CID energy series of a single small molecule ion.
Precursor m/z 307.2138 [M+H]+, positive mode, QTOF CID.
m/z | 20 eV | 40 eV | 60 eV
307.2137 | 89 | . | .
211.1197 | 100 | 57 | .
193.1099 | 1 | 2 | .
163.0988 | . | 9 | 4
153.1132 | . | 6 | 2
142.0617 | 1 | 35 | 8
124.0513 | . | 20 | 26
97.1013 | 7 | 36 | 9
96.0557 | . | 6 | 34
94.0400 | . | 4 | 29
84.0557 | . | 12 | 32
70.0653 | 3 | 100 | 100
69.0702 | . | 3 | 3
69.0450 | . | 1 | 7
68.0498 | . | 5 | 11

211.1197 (C9H15N4O2+) dominates at low energy and 70.0653 (C4H8N+) at high energy.
Formula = C16H26N4O2
Name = 2-[(2-methylcyclohexyl)oxy]-N-[1-(pyrrolidin-3-yl)-1H-pyrazol-3-yl]acetamide
Smiles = CC1CCCCC1OCC(=O)Nc1ccn(C2CCNC2)n1
